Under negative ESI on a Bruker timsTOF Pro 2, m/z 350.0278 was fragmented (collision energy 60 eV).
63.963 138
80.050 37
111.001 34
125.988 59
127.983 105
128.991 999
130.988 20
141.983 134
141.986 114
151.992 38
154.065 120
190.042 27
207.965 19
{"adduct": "[M-H]-", "candidate_formulas": "C13H15ClFNO5S (+2.1 ppm), C11H17ClF3NO2S2 (+2.7 ppm), C13H8F2N5O3P (+5.1 ppm), C8H13ClF3N5O3S (-8.3 ppm); 116 CHNOPSFCl formulas within 10 ppm", "formula": "C13H15ClFNO5S", "smiles": "C1CCN(S(=O)(=O)c2cccc(Cl)c2F)C1(COC)C(=O)O"}
